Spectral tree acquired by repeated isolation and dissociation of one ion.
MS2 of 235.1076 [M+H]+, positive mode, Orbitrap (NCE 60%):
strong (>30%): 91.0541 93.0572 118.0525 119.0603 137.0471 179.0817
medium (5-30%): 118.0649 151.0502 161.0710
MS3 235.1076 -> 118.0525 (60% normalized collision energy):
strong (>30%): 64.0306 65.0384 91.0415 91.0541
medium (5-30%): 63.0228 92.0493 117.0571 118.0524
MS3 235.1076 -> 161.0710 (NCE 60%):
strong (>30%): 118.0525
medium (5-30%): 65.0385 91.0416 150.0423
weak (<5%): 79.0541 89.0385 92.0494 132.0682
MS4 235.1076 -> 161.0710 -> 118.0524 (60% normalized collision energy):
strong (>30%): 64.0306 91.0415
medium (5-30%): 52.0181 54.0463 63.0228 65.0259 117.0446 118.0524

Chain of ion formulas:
C12H15N2O3+ -(C5H9O3)-> C7H6N2+
C12H15N2O3+ -(C3H6O2)-> C9H9N2O+ -(C2H3O)-> C7H6N2+
formula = C12H14N2O3
smiles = CC1Nc2ccc(C(=O)O)cc2NC(=O)C1C
